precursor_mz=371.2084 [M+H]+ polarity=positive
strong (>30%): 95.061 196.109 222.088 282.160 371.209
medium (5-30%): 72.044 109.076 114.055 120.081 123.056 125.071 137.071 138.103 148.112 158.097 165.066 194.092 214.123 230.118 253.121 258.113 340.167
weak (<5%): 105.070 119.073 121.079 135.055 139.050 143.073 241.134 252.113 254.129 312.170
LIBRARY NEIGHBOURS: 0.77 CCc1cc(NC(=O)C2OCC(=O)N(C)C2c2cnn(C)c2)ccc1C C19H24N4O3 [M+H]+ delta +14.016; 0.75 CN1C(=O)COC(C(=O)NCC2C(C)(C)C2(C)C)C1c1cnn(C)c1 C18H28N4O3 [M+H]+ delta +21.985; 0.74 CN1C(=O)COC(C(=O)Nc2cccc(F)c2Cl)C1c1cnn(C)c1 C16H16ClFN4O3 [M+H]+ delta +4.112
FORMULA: C20H26N4O3
FRAGMENTS: 282.160 C17H20N3O+; 222.088 C10H12N3O3+; 196.109 C9H14N3O2+; 125.071 C6H9N2O+; 95.061 C5H7N2+
GROUPS: amide, lactam, benzene ring, morpholine, pyrazole
SMILES: CCc1ccc(CC)c(NC(=O)C2OCC(=O)N(C)C2c2cnn(C)c2)c1
INSTRUMENT: Bruker timsTOF Pro 2
COLLISION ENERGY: 20/40/60 eV combined
CCS: 204.2
